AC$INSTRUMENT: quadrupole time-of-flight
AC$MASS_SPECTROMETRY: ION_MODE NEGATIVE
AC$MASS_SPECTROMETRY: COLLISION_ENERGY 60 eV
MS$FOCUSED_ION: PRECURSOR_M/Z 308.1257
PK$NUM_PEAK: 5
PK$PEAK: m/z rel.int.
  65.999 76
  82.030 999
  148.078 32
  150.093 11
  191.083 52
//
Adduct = [M-H]-
Formula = C14H19N3O5
Precursor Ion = C14H18N3O5-
Fragments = 82.030 C4H4NO-
Rdbe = 7
Smiles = CCC1(C(=O)O)CCN(C(=O)c2cn(C)c(=O)n(C)c2=O)C1
